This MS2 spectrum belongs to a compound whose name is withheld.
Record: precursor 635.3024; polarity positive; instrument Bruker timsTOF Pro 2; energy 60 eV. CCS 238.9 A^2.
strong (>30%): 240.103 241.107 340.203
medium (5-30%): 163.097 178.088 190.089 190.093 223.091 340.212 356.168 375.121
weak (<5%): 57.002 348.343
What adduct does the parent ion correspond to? [2M+H]+
What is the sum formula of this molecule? C15H19N5O3
Can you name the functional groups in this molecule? amide, aniline nitrogen, benzene ring, morpholine
Candidate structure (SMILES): CN(Cc1n[nH]c(=O)[nH]1)C(=O)c1ccc(N2CCOCC2)cc1
